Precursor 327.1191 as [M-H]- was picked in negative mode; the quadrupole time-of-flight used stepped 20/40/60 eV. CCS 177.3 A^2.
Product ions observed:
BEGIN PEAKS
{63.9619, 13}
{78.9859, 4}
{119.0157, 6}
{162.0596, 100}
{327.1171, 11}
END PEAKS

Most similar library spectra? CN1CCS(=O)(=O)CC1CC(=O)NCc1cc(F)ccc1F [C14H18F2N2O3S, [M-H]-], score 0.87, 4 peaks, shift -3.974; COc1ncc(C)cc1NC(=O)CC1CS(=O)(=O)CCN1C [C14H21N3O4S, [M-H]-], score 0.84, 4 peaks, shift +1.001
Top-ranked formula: C15H21FN2O3S
Fragment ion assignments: 162.0596 C6H12NO2S-; 78.9859 CH3O2S-; 63.9619 O2S-
Structure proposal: Cc1cc(CNC(=O)CC2CS(=O)(=O)CCN2C)ccc1F
